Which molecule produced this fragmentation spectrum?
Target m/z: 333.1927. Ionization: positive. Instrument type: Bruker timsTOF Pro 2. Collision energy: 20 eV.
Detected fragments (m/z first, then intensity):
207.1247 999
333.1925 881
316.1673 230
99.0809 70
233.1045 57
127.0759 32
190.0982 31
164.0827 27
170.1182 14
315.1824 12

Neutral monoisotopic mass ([M+H]+): 333.1927 - 1.0073 = 332.1854 Da
Neutral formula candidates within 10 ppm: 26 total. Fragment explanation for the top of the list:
C14H25FN4O4 -1.7 ppm, 100%
C17H24N4O3 +1.8 ppm, 100%
C15H29N2O4P -3.2 ppm, 100%
C16H29ClN2O3 -3.8 ppm, 100%
Result: C17H24N4O3 (+1.8 ppm, RDBE 8). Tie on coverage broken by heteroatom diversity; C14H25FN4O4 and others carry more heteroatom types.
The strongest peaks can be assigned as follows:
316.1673 C17H22N3O3+, loss of ammonia (H3N)
233.1045 C11H13N4O2+, loss of C6H12O
207.1247 C10H15N4O+, loss of C7H10O2
190.0982 C10H12N3O+, loss of C7H13NO2
127.0759 C7H11O2+, loss of C10H14N4O
99.0809 C6H11O+, loss of C11H14N4O2
Observed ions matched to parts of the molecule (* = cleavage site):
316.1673 *C(=O)c1ccc(N2CCN(C(=O)C3CCCOC3C)CC2)nc1
233.1045 *C(=O)N1CCN(c2ccc(C(N)=O)cn2)CC1
207.1247 *N1CCN(c2ccc(C(N)=O)cn2)CC1
127.0759 *C(=O)C1CCCOC1C
Result: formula C17H24N4O3, SMILES C(=O)(C1CCCOC1C)N1CCN(c2ccc(C(N)=O)cn2)CC1
